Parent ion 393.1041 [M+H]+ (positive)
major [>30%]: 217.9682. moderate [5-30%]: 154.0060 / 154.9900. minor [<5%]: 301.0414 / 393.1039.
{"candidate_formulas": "C17H15ClF2N6O (+1.1 ppm), C19H21ClN2O3S (+1.7 ppm), C20H13F5N2O (+5.2 ppm), C11H22FN2O10P (-7.1 ppm); 188 CHNOPSFCl formulas within 10 ppm", "formula": "C19H21ClN2O3S", "fragments": "301.0414 C12H14ClN2O3S+; 217.9682 C7H5ClNO3S+; 154.0060 C7H5ClNO+", "smiles": "Cc1ccccc1C1CCN(C(=O)c2ccc(S(N)(=O)=O)c(Cl)c2)CC1", "instrument": "Bruker timsTOF Pro 2", "collision_energy": "40 eV", "ccs": "200.9"}
